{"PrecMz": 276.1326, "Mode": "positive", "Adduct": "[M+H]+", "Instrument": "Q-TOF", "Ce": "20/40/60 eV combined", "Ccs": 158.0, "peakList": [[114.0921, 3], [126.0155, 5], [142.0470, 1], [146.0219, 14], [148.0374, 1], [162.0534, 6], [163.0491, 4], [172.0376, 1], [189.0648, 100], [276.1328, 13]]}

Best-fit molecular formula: C12H16F3N3O
Canonical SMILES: FC(F)(F)c1ccc(NCCN2CCOCC2)nc1
